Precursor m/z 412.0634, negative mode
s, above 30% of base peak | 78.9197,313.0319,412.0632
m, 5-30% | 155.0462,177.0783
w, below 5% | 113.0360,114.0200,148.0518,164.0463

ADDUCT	[M-H]-
NEUTRAL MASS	413.0699
FORMULA	C15H20BrN5O4
DIAGNOSTIC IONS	78.9197 = bromide
SMILES	n1cc(NC(=O)CNC(=O)CNC(C)=O)cc(Br)c1N1CCOCC1
INSTRUMENT	Bruker timsTOF Pro 2
COLLISION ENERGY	20/40/60 eV combined
CCS	198.7
